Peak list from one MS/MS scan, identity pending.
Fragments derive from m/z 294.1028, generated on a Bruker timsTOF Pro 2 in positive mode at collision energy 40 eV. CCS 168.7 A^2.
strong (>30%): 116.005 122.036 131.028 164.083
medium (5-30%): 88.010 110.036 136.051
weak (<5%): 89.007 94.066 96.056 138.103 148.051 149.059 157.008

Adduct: [M+H]+
Neutral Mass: 293.0946
Precursor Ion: C12H16N5O2S+
Fragments: 164.083 C8H10N3O+, 131.028 C4H7N2OS+, 122.036 C5H4N3O+
Formula: C12H15N5O2S
Rdbe: 8
Groups: methoxy, urea, pyrazole, thiazole
Smiles: COc1cnc(NC(=O)Nc2cc(C3CC3C)n[nH]2)s1
